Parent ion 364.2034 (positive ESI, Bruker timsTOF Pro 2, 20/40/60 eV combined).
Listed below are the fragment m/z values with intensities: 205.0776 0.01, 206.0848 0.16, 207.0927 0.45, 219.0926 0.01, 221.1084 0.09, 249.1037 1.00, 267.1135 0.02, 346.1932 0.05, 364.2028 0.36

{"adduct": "[M+H]+", "precursor_ion": "C22H26N3O2+", "fragments": "346.1932 C22H24N3O+, 249.1037 C16H13N2O+, 221.1084 C15H13N2+, 207.0927 C14H11N2+, 206.0848 C14H10N2+", "neutral_losses": "H2O (water) to 346.1932", "formula": "C22H25N3O2", "groups": "amide, alcohol, benzene ring, imidazole", "smiles": "CN(CC1(CO)CC1)C(=O)CCc1nc2ccccc2n1-c1ccccc1"}
